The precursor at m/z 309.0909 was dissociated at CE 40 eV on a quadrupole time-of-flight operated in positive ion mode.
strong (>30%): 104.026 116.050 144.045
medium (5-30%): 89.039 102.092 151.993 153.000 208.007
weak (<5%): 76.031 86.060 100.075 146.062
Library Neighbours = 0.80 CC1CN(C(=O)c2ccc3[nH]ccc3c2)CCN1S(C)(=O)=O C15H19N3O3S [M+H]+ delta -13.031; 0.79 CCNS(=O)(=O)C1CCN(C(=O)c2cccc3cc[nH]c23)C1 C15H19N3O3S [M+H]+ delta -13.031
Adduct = [M+H]+
Formula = C14H16N2O4S
Groups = sulfonamide, benzene ring, morpholine
Smiles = CC1COCCN1S(=O)(=O)c1ccccc1-c1ccno1
Name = (3R)-3-methyl-4-[2-(1,2-oxazol-5-yl)benzenesulfonyl]morpholine
